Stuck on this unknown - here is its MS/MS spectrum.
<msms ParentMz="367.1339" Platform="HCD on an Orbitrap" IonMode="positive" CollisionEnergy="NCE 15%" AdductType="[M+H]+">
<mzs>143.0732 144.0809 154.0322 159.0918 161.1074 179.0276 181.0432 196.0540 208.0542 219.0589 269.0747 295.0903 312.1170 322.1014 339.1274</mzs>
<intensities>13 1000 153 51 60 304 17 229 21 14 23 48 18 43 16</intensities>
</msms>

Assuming [M+H]+, what neutral mass results? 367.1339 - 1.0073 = 366.1266 Da.
For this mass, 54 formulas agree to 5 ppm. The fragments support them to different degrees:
C10H20ClFN10S +0.2 ppm, 100%
C18H18N6OS +0.9 ppm, 100%
C15H19FN6O2S -2.2 ppm, 100%
C16H23N4O2PS -3.6 ppm, 99%
Rather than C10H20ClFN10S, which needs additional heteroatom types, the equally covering C18H18N6OS is selected (+0.9 ppm, RDBE 13).
Annotated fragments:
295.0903 C17H15N2OS+, loss of CH4N4
161.1074 C10H13N2+, loss of C8H6N4OS
159.0918 C10H11N2+, loss of C8H8N4OS
154.0322 C7H8NOS+, loss of C11H11N5
144.0809 C10H10N+, loss of C8H9N5OS
Substructures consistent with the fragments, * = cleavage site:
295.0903 *c1sc(C)c(C)c1C(=O)NCCc1c[nH]c2ccccc12
161.1074 *NCCc1c[nH]c2ccccc12
159.0918 *NCCc1c[nH]c2ccccc12
154.0322 *NC(=O)c1c(*)sc(C)c1C
The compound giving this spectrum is N-[2-(1H-indol-3-yl)ethyl]-4,5-dimethyl-2-(1H-tetrazol-1-yl)thiophene-3-carboxamide, C18H18N6OS, SMILES Cc1sc(-n2cnnn2)c(C(=O)NCCc2c[nH]c3ccccc23)c1C.
